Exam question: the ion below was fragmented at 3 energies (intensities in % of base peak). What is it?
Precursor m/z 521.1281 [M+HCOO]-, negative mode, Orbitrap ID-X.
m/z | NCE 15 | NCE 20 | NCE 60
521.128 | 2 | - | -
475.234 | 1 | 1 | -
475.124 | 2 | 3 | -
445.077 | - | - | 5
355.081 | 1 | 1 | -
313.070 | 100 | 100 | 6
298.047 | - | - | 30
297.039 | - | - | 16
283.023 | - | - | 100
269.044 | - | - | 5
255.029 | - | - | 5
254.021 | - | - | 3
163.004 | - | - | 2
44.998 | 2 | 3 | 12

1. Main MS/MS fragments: 313.070 C17H13O6-; 298.047 C16H10O6-; 297.039 C16H9O6-; 44.998 CHO2-
2. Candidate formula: C23H24O11
3. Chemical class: Flavonoids / Flavonoid glycosides
4. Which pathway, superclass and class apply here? Shikimates and Phenylpropanoids; Flavonoids; Flavones
5. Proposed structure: COc1cc2oc(-c3ccc(OC4OC(CO)C(O)C(O)C4O)cc3)cc(=O)c2c(O)c1OC
6. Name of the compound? Cirsimarin
